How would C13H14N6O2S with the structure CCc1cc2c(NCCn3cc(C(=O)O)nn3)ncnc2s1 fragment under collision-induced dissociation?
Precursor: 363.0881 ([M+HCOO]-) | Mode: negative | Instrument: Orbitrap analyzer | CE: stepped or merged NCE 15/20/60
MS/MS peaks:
strong (>30%): 273.0922 [C12H13N6S-] 68.0249 [C2H2N3-]
medium (5-30%): 245.0861 317.0821 [C13H13N6O2S-] 204.0594 [C10H10N3S-]
weak (<5%): 150.0252 [C7H6N2S-] 112.0148 [C3H2N3O2-] 177.0486 [C9H9N2S-]
